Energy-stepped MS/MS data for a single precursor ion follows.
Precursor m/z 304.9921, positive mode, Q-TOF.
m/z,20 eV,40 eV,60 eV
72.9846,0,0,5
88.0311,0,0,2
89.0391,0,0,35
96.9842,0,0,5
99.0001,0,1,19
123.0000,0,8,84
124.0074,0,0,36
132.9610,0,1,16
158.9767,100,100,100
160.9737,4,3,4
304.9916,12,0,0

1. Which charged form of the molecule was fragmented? [M+H]+
2. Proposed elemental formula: C11H10Cl2N2O2S
3. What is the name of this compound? 1-[(2,3-dichlorophenyl)methyl]-2-methanesulfonyl-1H-imidazole
4. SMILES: CS(=O)(=O)c1nccn1Cc1cccc(Cl)c1Cl
